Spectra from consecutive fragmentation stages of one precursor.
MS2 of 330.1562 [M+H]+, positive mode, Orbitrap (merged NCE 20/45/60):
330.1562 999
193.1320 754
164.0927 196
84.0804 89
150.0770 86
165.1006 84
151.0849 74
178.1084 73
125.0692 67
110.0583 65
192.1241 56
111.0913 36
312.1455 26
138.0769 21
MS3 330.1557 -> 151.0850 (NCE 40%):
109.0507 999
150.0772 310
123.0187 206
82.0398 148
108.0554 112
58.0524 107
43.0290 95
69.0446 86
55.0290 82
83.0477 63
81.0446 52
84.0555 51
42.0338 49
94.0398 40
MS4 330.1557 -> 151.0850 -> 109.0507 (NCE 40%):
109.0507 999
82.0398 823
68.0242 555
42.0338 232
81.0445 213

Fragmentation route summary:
C16H20N5O3+ -(C10H11O3)-> C6H9N5+ -(C2H4N)-> C4H5N4+
{"formula": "C16H19N5O3", "smiles": "Nc1nc(COc2ccc3c(c2)OCO3)nc(N2CCCCC2)n1"}
